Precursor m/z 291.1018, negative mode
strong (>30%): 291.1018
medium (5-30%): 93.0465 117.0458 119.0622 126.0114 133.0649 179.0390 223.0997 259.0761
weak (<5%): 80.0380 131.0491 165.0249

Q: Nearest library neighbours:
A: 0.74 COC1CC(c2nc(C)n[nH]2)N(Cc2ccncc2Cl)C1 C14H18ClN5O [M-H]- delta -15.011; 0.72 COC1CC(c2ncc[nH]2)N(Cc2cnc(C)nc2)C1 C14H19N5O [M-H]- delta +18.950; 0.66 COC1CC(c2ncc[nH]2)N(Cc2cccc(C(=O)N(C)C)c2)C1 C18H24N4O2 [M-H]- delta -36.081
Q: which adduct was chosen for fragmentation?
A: [M-H]-
Q: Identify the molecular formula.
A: C14H17ClN4O
Q: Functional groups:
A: methoxy; tertiary amine; pyridine; pyrrolidine; imidazole; aryl chloride
Q: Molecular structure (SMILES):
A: COC1CC(c2ncc[nH]2)N(Cc2ccncc2Cl)C1
Q: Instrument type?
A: Bruker timsTOF Pro 2
Q: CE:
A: stepped 20/40/60 eV
Q: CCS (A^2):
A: 166.3
